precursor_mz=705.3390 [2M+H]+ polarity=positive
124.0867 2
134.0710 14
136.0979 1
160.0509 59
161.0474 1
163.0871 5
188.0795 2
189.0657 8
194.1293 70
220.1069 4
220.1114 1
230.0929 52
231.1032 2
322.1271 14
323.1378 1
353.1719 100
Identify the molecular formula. C18H20N6O2
Write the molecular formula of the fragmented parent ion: C36H41N12O4+
Key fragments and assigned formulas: 353.1719 C18H21N6O2+, 230.0929 C12H12N3O2+, 194.1293 C10H16N3O+, 160.0509 C8H6N3O+, 134.0710 C7H8N3+
Functional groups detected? amide; lactam; benzene ring; imidazole; pyrazole
Suggested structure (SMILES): CN1C(=O)CCC(C(=O)Nc2nc3ccccc3[nH]2)C1c1ccnn1C
MS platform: Bruker timsTOF Pro 2
CE: 20/40/60 eV combined
CCS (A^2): 266.6
